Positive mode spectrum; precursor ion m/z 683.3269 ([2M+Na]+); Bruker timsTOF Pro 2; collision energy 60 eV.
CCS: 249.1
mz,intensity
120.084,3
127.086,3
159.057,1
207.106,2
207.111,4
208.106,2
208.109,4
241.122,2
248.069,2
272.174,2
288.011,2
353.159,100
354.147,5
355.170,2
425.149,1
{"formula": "C17H22N4O3", "rdbe": "9", "smiles": "CCCNC(=O)C(C)NC(=O)CCn1ncc(=O)c2ccccc21"}
